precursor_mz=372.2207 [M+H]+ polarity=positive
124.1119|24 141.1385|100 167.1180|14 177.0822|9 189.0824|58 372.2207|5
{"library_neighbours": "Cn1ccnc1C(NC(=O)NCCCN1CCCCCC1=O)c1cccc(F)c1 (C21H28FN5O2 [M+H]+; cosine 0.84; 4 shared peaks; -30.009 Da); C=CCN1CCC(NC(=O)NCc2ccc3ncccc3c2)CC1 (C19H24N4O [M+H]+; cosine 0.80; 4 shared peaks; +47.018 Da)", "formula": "C20H26FN5O", "fragments": "189.0824 C11H10FN2+, 141.1385 C8H17N2+, 124.1119 C8H14N+", "groups": "tertiary amine; urea; benzene ring; piperidine; pyrrolidine; pyrazole; aryl fluoride", "smiles": "Cc1nn(-c2ccc(F)cc2)cc1CNC(=O)NC1CCN2CCCCC12", "instrument": "Orbitrap ID-X", "collision_energy": "NCE 30%"}
